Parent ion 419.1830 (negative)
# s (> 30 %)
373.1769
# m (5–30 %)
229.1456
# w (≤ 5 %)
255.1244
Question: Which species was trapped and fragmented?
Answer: [M+HCOO]-
Question: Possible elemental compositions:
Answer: C12H28ClFN6O4 (+0.9 ppm), C20H26N2O5 (+1.7 ppm), C21H22N6O (-1.9 ppm), C17H30ClF3O3 (+3.3 ppm), C23H31ClS (+3.5 ppm); 37 CHNOPSFCl formulas within 5 ppm
Question: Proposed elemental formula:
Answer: C21H22N6O
Question: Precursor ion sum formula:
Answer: C22H23N6O3-
Question: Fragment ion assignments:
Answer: 373.1769 C21H21N6O-, 255.1244 C14H15N4O-, 229.1456 C13H17N4-
Question: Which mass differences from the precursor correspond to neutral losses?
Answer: CH2O2 (formic acid from the adduct) to 373.1769
Question: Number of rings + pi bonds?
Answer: 14
Question: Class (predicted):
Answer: Benzene and substituted derivatives / N-phenylureas
Question: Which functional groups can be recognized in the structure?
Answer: tertiary amine; nitrile; urea; benzene ring; piperidine; imidazole
Question: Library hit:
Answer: Glasdegib
Question: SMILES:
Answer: CN1CCC(NC(=O)Nc2ccc(C#N)cc2)CC1c1nc2ccccc2[nH]1
Question: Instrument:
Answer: Orbitrap ID-X
Question: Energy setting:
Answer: 15% (normalized)
